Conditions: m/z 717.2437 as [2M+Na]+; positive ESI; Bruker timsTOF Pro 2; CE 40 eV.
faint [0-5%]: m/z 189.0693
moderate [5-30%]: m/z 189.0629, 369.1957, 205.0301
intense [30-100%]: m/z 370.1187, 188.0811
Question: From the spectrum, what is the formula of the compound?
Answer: C17H18FN3O4
Question: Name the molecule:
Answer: 2-(3-fluoro-4-methoxyphenyl)-2-[(4,5,6,7-tetrahydro-1H-indazol-3-yl)formamido]acetic acid
Question: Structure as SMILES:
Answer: COc1ccc(C(NC(=O)c2n[nH]c3c2CCCC3)C(=O)O)cc1F
